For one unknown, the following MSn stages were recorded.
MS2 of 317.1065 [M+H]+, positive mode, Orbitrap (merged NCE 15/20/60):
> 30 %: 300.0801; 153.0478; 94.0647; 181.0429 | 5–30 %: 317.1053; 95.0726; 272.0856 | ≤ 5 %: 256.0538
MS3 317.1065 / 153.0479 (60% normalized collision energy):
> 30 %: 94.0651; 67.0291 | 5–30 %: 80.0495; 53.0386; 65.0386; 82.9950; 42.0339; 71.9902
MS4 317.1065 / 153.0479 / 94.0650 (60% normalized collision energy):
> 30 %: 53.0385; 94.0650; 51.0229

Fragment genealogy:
C15H17N4O2S+, minus C8H8N2O2 gives C7H9N2S+, minus CHNS gives C6H8N+
Formula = C15H16N4O2S
Smiles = Cc1cc(C)nc(SCC(=O)Nc2oc(C)c(C)c2C#N)n1
